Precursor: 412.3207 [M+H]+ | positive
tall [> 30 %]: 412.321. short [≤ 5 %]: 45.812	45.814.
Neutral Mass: 411.3137
Formula: C27H41NO2
Instrument: Orbitrap ID-X
Collision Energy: 20% (normalized)
